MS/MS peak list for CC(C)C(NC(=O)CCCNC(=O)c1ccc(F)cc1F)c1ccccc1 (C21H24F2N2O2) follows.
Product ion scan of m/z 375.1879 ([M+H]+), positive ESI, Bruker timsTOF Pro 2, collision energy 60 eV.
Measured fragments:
**over 30%** 91.0549,141.0155 [C7H3F2O+]
**5 to 30%** 105.0706,113.0207 [C6H3F2+]
